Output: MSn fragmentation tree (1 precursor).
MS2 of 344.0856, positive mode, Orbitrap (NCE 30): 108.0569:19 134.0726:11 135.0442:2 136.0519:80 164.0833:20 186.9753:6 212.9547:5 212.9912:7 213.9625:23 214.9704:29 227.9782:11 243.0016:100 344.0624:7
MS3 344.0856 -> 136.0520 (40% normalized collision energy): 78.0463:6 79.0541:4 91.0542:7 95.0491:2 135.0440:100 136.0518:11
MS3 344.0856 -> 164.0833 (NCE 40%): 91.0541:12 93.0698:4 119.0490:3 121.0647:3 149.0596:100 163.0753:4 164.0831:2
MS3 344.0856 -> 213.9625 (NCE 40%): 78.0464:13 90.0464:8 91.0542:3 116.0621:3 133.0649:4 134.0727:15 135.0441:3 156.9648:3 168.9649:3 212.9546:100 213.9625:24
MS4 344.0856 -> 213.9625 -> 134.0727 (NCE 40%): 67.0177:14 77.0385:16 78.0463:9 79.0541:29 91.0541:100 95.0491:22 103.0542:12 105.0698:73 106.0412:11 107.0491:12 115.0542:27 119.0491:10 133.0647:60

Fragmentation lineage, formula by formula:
C15H23BrNO3+ -(C5H11BrNO)-> C10H12O2+
C15H23BrNO3+ -(C7H16NO)-> C8H7BrO2+
Q: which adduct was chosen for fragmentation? [M+H]+
What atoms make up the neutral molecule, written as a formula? C15H22BrNO3
Suggested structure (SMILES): CCOc1c(CNCC2CCCO2)cc(Br)cc1OC
